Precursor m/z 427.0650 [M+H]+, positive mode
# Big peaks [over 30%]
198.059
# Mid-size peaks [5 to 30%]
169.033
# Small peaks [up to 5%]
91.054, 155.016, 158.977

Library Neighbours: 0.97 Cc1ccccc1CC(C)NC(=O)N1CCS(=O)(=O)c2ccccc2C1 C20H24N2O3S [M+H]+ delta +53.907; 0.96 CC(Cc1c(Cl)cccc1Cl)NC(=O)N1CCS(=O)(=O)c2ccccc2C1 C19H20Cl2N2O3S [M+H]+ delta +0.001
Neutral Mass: 426.0572
Candidate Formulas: C19H20Cl2N2O3S (+1.3 ppm), C10H25Cl2N6O2PS2 (-4.2 ppm), C20H18ClF2O4P (-5.2 ppm), C20H21Cl2O4P (+5.3 ppm), C11H17ClFN8O3PS (+5.3 ppm); 322 CHNOPSFCl formulas within 10 ppm
Formula: C19H20Cl2N2O3S
Fragments: 198.059 C9H12NO2S+, 169.033 C8H9O2S+
Smiles: Clc1ccc(CC(C)NC(=O)N2CCS(=O)(=O)c3ccccc3C2)c(Cl)c1
Name: N-[1-(2,4-dichlorophenyl)propan-2-yl]-1,1-dioxo-2,3,4,5-tetrahydro-1lambda6,4-benzothiazepine-4-carboxamide
Instrument: Bruker timsTOF Pro 2
Collision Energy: 20/40/60 eV combined
Ccs: 268.1
